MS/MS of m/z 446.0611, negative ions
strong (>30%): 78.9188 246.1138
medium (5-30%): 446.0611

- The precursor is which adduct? [M-H]-
- Monoisotopic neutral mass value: 447.0681
- Formula: C21H22BrNO5
- Top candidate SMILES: CCC1=C(C(=O)OCC)C(c2cc3c(cc2Br)OCO3)C2=C(CCCC2=O)N1
- So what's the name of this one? ethyl 4-(6-bromo-1,3-benzodioxol-5-yl)-2-ethyl-5-oxo-1,4,5,6,7,8-hexahydro-3-quinolinecarboxylate
- Instrument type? Orbitrap ID-X
- CE: NCE 20%
